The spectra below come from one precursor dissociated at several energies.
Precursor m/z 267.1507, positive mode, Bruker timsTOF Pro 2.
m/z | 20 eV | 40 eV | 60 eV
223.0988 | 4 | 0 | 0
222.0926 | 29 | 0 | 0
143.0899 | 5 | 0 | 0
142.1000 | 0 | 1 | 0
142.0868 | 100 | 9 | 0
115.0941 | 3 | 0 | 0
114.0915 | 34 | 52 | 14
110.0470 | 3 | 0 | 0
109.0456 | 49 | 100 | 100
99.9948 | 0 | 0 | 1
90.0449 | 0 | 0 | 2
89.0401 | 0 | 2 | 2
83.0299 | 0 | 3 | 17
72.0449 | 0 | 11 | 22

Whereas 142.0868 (C7H12NO2+) is the most intense fragment under gentle conditions, 109.0456 (C7H6F+) prevails under harsh ones.
Q: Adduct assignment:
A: [M+H]+
Q: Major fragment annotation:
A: 222.0926 C12H13FNO2+; 142.0868 C7H12NO2+; 114.0915 C6H12NO+; 109.0456 C7H6F+; 72.0449 C3H6NO+
Q: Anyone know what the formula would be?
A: C14H19FN2O2
Q: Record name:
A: N'-[(4-fluorophenyl)methyl]-N,N-dimethylpentanediamide
Q: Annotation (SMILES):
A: CN(C)C(=O)CCCC(=O)NCc1ccc(F)cc1
